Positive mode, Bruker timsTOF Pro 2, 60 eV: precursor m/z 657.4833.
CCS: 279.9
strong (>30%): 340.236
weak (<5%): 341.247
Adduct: [2M+Na]+
Formula: C19H31N3O
